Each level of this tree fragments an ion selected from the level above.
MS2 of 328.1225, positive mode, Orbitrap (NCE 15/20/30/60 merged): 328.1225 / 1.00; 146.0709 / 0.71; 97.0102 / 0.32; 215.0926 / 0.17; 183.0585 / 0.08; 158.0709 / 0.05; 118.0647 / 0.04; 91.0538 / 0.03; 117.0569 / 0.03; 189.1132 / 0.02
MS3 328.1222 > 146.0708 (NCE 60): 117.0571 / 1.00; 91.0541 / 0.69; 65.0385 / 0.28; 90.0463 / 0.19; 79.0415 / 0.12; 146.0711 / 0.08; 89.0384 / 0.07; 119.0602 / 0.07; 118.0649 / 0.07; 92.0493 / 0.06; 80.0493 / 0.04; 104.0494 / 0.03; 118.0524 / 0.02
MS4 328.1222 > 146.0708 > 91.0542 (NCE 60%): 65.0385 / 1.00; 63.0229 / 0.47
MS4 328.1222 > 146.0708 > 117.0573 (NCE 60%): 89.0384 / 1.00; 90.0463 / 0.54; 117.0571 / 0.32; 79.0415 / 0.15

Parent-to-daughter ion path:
C16H18N5OS+ -(C8H10N2OS)-> C8H8N3+ -(CHN3)-> C7H7+
C16H18N5OS+ -(C8H10N2OS)-> C8H8N3+ -(HN2)-> C8H7N+
{"adduct": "[M+H]+", "formula": "C16H17N5OS", "smiles": "c1cnccc1-c1cnn(CCNC(=O)NCc2cccs2)c1"}
